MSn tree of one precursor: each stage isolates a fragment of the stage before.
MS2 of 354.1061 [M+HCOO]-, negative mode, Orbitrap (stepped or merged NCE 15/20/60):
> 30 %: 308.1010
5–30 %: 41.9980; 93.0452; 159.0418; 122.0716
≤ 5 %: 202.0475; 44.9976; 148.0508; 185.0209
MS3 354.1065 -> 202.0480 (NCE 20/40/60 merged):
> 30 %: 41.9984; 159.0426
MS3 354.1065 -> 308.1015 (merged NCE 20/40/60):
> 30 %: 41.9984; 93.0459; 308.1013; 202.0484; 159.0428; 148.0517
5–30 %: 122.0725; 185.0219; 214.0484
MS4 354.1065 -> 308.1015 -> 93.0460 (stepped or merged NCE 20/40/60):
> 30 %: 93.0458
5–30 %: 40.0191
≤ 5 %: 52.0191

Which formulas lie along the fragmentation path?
C16H15F3N3O3- -(C7H8N2O2)-> C9H7F3NO-
C16H15F3N3O3- -(CH2O2)-> C15H13F3N3O- -(C10H8F3NO)-> C5H5N2-
Q: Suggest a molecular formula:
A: C15H14F3N3O
Q: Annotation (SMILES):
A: O=C(Cc1cccc(C(F)(F)F)c1)N1CCc2nc[nH]c2C1
Q: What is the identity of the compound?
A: 1-{1H,4H,5H,6H,7H-IMIDAZO[4,5-C]PYRIDIN-5-YL}-2-[3-(TRIFLUOROMETHYL)PHENYL]ETHAN-1-ONE
